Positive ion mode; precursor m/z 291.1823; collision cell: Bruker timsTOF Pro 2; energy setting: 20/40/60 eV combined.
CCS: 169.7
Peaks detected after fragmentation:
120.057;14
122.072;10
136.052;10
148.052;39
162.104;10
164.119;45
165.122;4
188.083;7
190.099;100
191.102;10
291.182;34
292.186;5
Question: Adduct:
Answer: [M+H]+
Question: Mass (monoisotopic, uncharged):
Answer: 290.1743
Question: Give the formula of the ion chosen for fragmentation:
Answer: C15H23N4O2+
Question: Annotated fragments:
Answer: 190.099 C10H12N3O+; 188.083 C10H10N3O+; 164.119 C9H14N3+; 162.104 C9H12N3+; 148.052 C7H6N3O+; 136.052 C6H6N3O+; 122.072 C6H8N3+; 120.057 C6H6N3+
Question: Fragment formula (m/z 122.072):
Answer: C6H8N3+
Question: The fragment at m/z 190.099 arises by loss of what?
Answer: C5H11NO
Question: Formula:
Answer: C15H22N4O2
Question: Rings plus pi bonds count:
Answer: 7
Question: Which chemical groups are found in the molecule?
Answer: aniline nitrogen, urea, pyridine, pyrrolidine
Question: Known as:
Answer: 3-[(oxolan-2-yl)methyl]-1-[2-(pyrrolidin-1-yl)pyridin-3-yl]urea
Question: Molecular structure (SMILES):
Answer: O=C(NCC1CCCO1)Nc1cccnc1N1CCCC1
